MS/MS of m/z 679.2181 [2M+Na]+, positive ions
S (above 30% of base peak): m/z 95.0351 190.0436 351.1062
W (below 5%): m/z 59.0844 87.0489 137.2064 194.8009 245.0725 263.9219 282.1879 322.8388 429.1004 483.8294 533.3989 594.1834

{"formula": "C14H15F3N4O2", "groups": "amide; alcohol; benzene ring; trifluoromethyl", "smiles": "CC(O)(CNC(=O)Cn1cc(-c2ccccc2)nn1)C(F)(F)F", "instrument": "Bruker timsTOF Pro 2", "collision_energy": "60 eV", "ccs": "239.4"}
